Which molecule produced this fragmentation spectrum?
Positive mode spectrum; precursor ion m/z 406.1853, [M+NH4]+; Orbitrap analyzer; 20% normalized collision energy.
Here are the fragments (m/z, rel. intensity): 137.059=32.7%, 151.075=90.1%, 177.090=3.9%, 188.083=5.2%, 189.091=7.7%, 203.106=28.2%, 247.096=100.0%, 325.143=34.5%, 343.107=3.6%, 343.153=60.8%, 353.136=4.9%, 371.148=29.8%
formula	C21H24O7
class	Lignans, neolignans and related compounds / Furanoid lignans
name	Trachelogenin
smiles	O=C1OCC(Cc2ccc(OC)c(OC)c2)C1(O)Cc1ccc(O)c(OC)c1
